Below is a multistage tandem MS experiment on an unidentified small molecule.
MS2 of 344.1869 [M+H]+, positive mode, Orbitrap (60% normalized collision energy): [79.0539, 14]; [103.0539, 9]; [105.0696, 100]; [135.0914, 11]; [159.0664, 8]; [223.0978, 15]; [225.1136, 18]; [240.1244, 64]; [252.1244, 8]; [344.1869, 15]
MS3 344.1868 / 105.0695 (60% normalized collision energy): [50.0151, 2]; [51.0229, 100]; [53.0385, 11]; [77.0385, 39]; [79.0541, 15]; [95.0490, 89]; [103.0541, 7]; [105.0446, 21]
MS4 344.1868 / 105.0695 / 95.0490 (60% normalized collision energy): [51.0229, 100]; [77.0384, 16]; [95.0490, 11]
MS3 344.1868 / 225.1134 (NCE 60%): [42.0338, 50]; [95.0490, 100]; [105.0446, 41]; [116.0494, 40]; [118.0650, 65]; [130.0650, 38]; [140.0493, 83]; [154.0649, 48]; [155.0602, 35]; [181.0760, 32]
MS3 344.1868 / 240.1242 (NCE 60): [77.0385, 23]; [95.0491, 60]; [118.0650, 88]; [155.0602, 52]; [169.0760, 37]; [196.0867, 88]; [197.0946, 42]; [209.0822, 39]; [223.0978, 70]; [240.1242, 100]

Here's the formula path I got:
C21H22N5+, minus C13H13N5 gives C8H9+
C21H22N5+, minus C8H9N gives C13H13N4+
C21H22N5+, minus C8H8 gives C13H14N5+
1. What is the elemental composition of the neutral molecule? C21H21N5
2. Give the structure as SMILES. Cc1nnc(NCCc2ccccc2)c2nn(-c3ccccc3)c(C)c12
